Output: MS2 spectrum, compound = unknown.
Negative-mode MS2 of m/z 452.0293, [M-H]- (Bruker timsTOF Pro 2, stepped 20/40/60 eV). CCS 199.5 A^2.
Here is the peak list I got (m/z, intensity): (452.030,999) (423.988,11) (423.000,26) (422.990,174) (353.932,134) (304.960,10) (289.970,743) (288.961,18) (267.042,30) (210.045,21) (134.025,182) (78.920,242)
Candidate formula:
C18H20BrN3O4S
Propose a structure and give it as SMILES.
CCOc1ccc(NC(=O)c2cncc(Br)c2)cc1S(=O)(=O)N1CCCC1
